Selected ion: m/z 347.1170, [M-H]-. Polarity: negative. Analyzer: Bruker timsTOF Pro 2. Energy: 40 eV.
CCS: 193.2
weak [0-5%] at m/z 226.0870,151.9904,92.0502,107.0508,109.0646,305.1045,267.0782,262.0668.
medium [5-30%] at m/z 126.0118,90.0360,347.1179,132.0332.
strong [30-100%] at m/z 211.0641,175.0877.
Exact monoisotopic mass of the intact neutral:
348.1241
Formula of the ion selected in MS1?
C18H20ClN2O3-
Write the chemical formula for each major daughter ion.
226.0870 C14H12NO2-; 211.0641 C10H12ClN2O-; 175.0877 C10H11N2O-; 151.9904 C7H3ClNO-; 132.0332 C7H4N2O-; 126.0118 C6H5ClN-; 90.0360 C6H4N-
Label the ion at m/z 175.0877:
C10H11N2O-
If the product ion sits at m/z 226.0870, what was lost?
C4H8ClNO
Elemental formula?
C18H21ClN2O3
Please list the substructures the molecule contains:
amide, benzene ring, furan, aryl chloride
Compound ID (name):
N-[3-chloro-4-(propylcarbamoyl)phenyl]-2,4,5-trimethylfuran-3-carboxamide
Give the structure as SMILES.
CCCNC(=O)c1ccc(NC(=O)c2c(C)oc(C)c2C)cc1Cl
